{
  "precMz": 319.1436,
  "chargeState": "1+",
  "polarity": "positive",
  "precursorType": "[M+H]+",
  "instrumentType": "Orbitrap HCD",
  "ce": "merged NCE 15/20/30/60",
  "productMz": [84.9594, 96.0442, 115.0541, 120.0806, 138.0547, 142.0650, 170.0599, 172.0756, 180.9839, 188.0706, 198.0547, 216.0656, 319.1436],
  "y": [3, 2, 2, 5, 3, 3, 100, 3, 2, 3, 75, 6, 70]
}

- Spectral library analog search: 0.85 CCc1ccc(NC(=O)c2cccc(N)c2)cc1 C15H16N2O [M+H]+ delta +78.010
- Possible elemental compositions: C20H18N2O2 (-1.6 ppm), C12H20ClFN6O (-2.5 ppm), C14H23ClF4O (-3.2 ppm); 21 CHNOPSFCl formulas within 5 ppm
- Formula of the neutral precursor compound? C20H18N2O2
- Which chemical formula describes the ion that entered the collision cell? C20H19N2O2+
- Peak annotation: 198.0547 C12H8NO2+, 170.0599 C11H8NO+, 142.0650 C10H8N+, 138.0547 C7H8NO2+, 120.0806 C8H10N+
- Predicted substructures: amide, benzene ring, pyridine
- Compound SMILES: Cc1ccc(NC(=O)c2cccc(Oc3ccccn3)c2)cc1C
